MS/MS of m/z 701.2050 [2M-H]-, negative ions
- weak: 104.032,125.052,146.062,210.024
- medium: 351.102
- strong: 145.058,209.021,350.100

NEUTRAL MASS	351.1064
FORMULA	C13H19F2N3O4S
FRAGMENTS	145.058 C6H7F2N2-
SMILES	Cc1nn(C)c(S(=O)(=O)N2CCCC(C)C2C(=O)O)c1C(F)F
NAME	1-{[4-(difluoromethyl)-1,3-dimethyl-1H-pyrazol-5-yl]sulfonyl}-3-methylpiperidine-2-carboxylic acid
INSTRUMENT	Bruker timsTOF Pro 2
COLLISION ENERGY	stepped 20/40/60 eV
CCS	240.2
